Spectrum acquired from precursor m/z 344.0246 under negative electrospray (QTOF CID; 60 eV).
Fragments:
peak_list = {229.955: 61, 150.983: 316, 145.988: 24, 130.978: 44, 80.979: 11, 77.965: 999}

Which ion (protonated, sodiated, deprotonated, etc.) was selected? [M-H]-
Formulas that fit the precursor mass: C11H14F3NO4S2 (+0.7 ppm), C11H11F4NO5S (+7.2 ppm), C11H15ClF3N3S2 (-8.5 ppm), C10H7F3N7O2P (-9.3 ppm); 109 CHNOPSFCl formulas within 10 ppm
Formula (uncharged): C11H14F3NO4S2
Present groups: carboxylic acid, sulfonamide, thiophene, trifluoromethyl
Q: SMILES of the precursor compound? CC(C)C(CC(=O)O)NS(=O)(=O)c1ccc(C(F)(F)F)s1
